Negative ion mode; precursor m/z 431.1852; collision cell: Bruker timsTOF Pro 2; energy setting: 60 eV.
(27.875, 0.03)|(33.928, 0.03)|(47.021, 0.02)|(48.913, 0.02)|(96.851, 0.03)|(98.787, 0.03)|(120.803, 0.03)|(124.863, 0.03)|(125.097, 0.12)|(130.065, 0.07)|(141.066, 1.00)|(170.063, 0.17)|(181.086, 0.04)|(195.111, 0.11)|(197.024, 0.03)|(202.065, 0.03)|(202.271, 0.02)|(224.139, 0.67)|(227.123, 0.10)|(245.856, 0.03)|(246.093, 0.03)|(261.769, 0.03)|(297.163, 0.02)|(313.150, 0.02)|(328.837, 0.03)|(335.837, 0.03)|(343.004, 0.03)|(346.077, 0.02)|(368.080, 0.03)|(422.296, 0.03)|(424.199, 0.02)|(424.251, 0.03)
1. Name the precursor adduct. [M+Cl]-
2. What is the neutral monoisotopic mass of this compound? 396.2161
3. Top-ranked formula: C22H28N4O3
4. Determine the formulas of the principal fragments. 224.139 C11H18N3O2-; 170.063 C11H8NO-; 141.066 C6H9N2O2-; 130.065 C9H8N-
5. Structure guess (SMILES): Cc1cn(CC(=O)N(CCNC(=O)C2CCC(=O)N2C)C2CC2)c2ccccc12
